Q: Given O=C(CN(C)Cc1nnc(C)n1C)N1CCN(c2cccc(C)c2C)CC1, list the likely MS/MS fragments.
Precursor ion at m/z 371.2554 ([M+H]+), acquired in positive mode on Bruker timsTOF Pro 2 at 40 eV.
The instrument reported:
up to 5%: m/z 229.1346 [C14H17N2O+]
5 to 30%: m/z 187.1237 [C12H15N2+] 274.1929 [C16H24N3O+]
over 30%: m/z 110.0718 [C5H8N3+] 153.1141 [C7H13N4+]
CCS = 201.8
